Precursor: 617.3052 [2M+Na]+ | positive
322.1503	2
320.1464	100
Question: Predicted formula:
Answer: C15H23NO5
Question: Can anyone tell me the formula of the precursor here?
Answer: C30H46N2NaO10+
Question: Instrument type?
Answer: Bruker timsTOF Pro 2
Question: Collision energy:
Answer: 20 eV
Question: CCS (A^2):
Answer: 239.4
